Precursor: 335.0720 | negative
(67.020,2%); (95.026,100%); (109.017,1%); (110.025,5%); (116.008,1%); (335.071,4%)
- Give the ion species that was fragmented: [M-H]-
- Possible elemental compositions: C9H22Cl2N4O3S (+0.9 ppm), C15H14ClFN4O2 (+1.0 ppm), C13H10F6N4 (-5.0 ppm), C12H20ClF3O3S (+5.6 ppm), C7H19Cl2FN8S (-6.5 ppm); 103 CHNOPSFCl formulas within 10 ppm
- Which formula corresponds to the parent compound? C15H14ClFN4O2
- What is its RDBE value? 10
- Inferred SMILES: O=C(NC1CCN(c2ccc(Cl)c(F)c2)C1)c1ccc(=O)[nH]n1
- What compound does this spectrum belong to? N-[1-(4-chloro-3-fluorophenyl)pyrrolidin-3-yl]-6-oxo-1,6-dihydropyridazine-3-carboxamide
- Which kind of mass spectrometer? Bruker timsTOF Pro 2
- Energy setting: 40 eV
- Collision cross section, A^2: 186.0
